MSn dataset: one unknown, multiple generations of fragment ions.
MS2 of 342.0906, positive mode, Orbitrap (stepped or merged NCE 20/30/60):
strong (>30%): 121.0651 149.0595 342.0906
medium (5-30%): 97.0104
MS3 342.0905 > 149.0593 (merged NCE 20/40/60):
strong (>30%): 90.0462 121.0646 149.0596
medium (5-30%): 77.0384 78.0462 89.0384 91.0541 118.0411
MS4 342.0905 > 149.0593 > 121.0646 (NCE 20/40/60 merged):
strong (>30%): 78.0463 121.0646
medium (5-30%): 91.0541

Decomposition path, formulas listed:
C17H16N3O3S+ -(C8H7N3OS)-> C9H9O2+ -(CO)-> C8H9O+
1. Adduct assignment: [M+H]+
2. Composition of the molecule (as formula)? C17H15N3O3S
3. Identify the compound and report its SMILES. COC(=O)c1ccc(CSc2nc(=O)n3cccc(C)c3n2)cc1
